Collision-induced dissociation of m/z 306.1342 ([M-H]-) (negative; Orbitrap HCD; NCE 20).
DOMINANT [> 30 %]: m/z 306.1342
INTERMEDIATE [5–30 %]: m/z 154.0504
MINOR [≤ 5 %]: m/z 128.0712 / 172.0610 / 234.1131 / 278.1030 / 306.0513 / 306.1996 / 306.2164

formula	C16H21NO5
smiles	CCOc1ccccc1CNC(=O)C1CC(C)C(C(=O)O)O1
name	rac-(2R,3R,5R)-5-{[(2-ethoxyphenyl)methyl]carbamoyl}-3-methyloxolane-2-carboxylic acid
